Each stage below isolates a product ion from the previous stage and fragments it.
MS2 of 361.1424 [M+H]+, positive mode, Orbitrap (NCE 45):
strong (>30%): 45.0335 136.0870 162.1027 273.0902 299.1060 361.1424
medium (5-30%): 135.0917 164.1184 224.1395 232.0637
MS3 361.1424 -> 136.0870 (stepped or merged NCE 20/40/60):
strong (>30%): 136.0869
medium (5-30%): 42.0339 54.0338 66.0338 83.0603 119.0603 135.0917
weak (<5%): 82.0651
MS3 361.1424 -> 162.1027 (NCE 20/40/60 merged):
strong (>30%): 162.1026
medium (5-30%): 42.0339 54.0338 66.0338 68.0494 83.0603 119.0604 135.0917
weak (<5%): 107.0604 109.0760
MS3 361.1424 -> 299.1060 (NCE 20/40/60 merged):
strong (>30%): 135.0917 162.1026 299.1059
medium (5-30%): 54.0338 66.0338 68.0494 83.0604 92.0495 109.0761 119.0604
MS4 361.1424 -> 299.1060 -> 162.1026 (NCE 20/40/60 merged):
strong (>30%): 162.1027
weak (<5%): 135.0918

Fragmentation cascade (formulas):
C18H22ClN4O2+ -(C2H6O2)-> C16H16ClN4+
formula: C18H21ClN4O2
name: 2-(2-{[2-(4-chlorophenyl)-3,5-dimethylpyrazolo[1,5-a]pyrimidin-7-yl]amino}ethoxy)ethanol
smiles: Cc1cc(NCCOCCO)n2nc(-c3ccc(Cl)cc3)c(C)c2n1
